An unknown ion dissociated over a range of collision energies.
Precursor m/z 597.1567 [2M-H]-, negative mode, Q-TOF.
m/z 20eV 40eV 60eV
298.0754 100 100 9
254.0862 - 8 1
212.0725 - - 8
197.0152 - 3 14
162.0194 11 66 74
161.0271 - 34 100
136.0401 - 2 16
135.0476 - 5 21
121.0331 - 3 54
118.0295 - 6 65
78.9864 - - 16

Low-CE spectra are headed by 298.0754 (C13H16NO5S-); high-CE spectra are headed by 161.0271 (C6H9O3S-).
Top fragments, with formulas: 298.0754 C13H16NO5S-; 197.0152 C8H7NO3S-; 162.0194 C8H4NO3-; 161.0271 C6H9O3S-; 136.0401 C7H6NO2-; 135.0476 C5H11O2S-; 121.0331 C4H9O2S-; 118.0295 C7H4NO-
Candidate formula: C13H17NO5S
Deduced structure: CC(C)(C)S(=O)(=O)CC(=O)Nc1cccc(C(=O)O)c1
